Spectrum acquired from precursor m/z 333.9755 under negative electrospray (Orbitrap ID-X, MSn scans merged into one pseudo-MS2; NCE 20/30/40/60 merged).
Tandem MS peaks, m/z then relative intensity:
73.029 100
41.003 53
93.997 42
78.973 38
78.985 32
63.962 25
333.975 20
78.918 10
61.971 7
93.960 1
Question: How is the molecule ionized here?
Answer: [M-H]-
Question: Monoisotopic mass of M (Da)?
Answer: 334.9827
Question: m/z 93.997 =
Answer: CH4NO2S-
Question: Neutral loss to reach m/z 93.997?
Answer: C10H9BrO2
Question: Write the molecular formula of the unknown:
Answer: C11H14BrNO4S
Question: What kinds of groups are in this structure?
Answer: ester; methoxy; sulfonamide; benzene ring; aryl bromide
Question: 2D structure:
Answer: S(C)(=O)(=O)NC(CC(=O)OC)c1ccc(Br)cc1
